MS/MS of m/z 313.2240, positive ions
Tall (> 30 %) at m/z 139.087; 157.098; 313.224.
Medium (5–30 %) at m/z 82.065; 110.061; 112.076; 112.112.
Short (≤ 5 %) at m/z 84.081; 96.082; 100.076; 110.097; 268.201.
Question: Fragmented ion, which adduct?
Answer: [M+H]+
Question: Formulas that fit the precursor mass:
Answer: C15H28N4O3 (+1.9 ppm), C9H29N8O2P (+5.2 ppm), C13H25FN8 (-6.1 ppm); 10 CHNOPSFCl formulas within 10 ppm
Question: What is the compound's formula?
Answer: C15H28N4O3
Question: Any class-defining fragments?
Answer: 84.081 = tetrahydropyridinium (piperidine type)
Question: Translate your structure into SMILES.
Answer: CCN1CCC(NC(=O)CN2CCCC(O)(C(N)=O)C2)CC1
Question: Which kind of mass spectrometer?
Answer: Bruker timsTOF Pro 2
Question: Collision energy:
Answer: 20/40/60 eV combined
Question: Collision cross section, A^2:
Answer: 173.8
